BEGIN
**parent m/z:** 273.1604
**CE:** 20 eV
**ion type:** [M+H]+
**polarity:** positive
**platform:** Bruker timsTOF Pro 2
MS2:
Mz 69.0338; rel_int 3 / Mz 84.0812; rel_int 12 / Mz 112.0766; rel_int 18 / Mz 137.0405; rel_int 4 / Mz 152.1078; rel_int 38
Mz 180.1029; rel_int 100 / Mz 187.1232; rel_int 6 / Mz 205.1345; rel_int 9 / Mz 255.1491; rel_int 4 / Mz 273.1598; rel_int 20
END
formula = C16H20N2O2
groups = amide; benzene ring; piperidine
name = 1-cyclopropanecarbonyl-N-phenylpiperidine-4-carboxamide
smiles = O=C(Nc1ccccc1)C1CCN(C(=O)C2CC2)CC1
